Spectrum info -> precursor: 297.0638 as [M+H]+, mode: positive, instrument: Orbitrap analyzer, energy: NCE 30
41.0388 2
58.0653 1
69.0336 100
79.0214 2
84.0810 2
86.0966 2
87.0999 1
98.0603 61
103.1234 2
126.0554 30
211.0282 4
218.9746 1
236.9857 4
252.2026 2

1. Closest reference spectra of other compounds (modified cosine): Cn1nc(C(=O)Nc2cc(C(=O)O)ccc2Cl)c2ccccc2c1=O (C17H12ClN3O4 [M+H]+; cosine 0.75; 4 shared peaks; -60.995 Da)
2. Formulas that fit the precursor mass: C13H13ClN2O4 (+0.5 ppm), C14H8F4N2O (-2.5 ppm), C7H14F2O10 (+3.4 ppm), C9H14F2N4OS2 (-4.0 ppm), C8H13ClF4N2O3 (+4.9 ppm); 30 CHNOPSFCl formulas within 5 ppm
3. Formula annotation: C13H13ClN2O4
4. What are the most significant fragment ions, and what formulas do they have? 126.0554 C6H8NO2+; 98.0603 C5H8NO+; 69.0336 C4H5O+
5. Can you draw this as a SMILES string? C1CC1C(=O)NCC(=O)Nc1ccc(Cl)c(C(=O)O)c1
